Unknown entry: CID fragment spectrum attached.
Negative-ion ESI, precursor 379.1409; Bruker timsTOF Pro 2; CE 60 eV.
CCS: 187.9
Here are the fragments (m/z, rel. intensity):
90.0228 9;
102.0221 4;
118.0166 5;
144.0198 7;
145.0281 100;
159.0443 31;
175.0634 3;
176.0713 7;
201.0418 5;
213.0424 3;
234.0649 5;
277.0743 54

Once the [M-H]- adduct is accounted for, M = 379.1409 + 1.0073 = 380.1482 Da.
Candidate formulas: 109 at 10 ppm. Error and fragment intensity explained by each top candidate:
C20H20N4O4 -0.7 ppm, 100%
C14H21N8O3P +2.0 ppm, 100%
C13H20N10O2S -2.5 ppm, 100%
C13H17FN10O3 +3.3 ppm, 100%
Equal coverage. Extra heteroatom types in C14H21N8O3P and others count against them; C20H20N4O4 stands (-0.7 ppm, RDBE 13).
Given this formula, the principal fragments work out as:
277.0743 C15H9N4O2-, loss of C5H10O2
201.0418 C9H5N4O2-, loss of C11H14O2
176.0713 C10H10NO2-, loss of C10H9N3O2
175.0634 C8H7N4O-, loss of C12H12O3
159.0443 C10H7O2-, loss of C10H12N4O2
145.0281 C9H5O2-, loss of C11H14N4O2
144.0198 C7H2N3O-, loss of C13H17NO3
Rough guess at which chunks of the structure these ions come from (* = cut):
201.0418 *CN(*)C(=O)c1cc2c(=O)[nH]cnc2cn1
144.0198 *c1cc2c(=O)[nH]cnc2cn1
Match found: C20H20N4O4 / COc1ccc(OC)cc1C1CCCN1C(=O)c1cc2c(=O)[nH]cnc2cn1
